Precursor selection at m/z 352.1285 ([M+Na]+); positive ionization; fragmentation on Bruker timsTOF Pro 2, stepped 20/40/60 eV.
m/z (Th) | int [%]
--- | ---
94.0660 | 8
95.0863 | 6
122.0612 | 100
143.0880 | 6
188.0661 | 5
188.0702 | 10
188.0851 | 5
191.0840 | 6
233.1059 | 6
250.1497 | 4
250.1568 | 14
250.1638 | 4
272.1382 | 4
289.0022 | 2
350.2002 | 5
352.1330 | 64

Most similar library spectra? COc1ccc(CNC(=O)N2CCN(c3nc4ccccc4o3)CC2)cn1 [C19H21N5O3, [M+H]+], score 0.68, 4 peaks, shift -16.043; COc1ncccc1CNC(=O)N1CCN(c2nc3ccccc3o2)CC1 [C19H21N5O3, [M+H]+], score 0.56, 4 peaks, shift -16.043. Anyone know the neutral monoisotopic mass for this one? 329.1409. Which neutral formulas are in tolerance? C14H26ClF2NOS (+0.3 ppm), C11H21F2N3O6 (-1.7 ppm), C15H16FN7O (-2.3 ppm), C14H23N3O4S (-5.0 ppm); 47 CHNOPSFCl formulas within 10 ppm. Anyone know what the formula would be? C14H23N3O4S. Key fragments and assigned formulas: 250.1568 C13H20N3O2+, 122.0612 C7H8NO+, 94.0660 C6H8N+. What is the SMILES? CCN(C(=O)NCc1ccc(OC)nc1)C(C)CS(C)(=O)=O. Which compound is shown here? 3-ethyl-3-(1-methanesulfonylpropan-2-yl)-1-[(6-methoxypyridin-3-yl)methyl]urea.
